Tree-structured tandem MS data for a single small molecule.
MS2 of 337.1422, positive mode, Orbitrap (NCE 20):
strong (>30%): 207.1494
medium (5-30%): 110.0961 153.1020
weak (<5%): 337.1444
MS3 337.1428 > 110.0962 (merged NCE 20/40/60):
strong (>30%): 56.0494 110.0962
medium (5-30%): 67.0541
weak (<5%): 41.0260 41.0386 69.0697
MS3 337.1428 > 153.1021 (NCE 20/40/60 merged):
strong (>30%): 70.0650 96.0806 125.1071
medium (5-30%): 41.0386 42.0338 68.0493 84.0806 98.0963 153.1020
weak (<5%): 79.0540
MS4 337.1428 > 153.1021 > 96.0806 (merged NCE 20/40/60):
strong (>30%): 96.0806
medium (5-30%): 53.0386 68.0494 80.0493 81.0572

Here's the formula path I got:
C16H22ClN4O2+ -(C9H10ClN3O2)-> C7H12N+
C16H22ClN4O2+ -(C8H9ClN2O)-> C8H13N2O+ -(C2H3NO)-> C6H10N+
Fragmented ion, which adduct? [M+H]+. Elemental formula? C16H21ClN4O2. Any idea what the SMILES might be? C1CN(C2CC2)C(=O)C1N1CCC(Oc2ncc(Cl)cn2)CC1.
